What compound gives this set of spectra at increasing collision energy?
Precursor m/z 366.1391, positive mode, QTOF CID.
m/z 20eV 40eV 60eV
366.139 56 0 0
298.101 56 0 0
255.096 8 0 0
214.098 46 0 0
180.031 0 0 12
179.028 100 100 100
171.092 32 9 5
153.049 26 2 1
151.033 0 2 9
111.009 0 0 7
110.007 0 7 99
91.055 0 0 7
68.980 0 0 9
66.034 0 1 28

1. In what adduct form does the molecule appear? [M+H]+
2. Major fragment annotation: 298.101 C16H16N3OS+, 214.098 C12H12N3O+, 179.028 C8H7N2OS+, 171.092 C11H11N2+, 153.049 C7H9N2S+, 66.034 C4H4N+
3. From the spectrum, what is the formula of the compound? C19H19N5OS
4. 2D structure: Cc1nn(C)c2sc(C(=O)NCc3ccccc3Cn3cccn3)cc12
